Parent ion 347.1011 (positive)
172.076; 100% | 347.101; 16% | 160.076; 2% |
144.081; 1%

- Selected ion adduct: [M+H]+
- Exact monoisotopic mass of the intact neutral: 346.0929
- Which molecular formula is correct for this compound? C18H13F3N2O2
- Connectivity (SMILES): Cn1c(=O)c(CNC(=O)c2ccc(F)c(F)c2F)cc2ccccc21
- Which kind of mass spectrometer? Bruker timsTOF Pro 2
- Which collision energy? 20 eV
- CCS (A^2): 175.2
